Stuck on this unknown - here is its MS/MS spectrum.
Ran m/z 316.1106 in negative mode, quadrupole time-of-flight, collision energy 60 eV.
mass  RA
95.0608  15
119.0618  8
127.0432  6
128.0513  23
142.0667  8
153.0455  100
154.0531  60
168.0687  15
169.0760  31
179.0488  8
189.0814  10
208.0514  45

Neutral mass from [M-H]-: 316.1106 + 1.0073 = 317.1179 Da.
Taking C16H16FN3O3 from the 50 candidates at 10 ppm (+1.0 ppm error, RDBE 10).
Product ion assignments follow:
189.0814 C11H10FN2-, loss of C5H5NO3
169.0760 C11H9N2-, loss of C5H6FNO3
153.0455 C10H5N2-, loss of C6H10FNO3
95.0608 C5H7N2-, loss of C11H8FNO3
Parts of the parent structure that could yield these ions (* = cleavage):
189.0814 *c1ccc(-n2nc(C)cc2C)c(F)c1
169.0760 *c1ccc(-n2nc(C)cc2C)c(*)c1
95.0608 *n1nc(C)cc1C
Our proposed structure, Cc1cc(C)n(-c2ccc(C(=O)NC3(C(=O)O)CC3)cc2F)n1, matches the formula C16H16FN3O3.
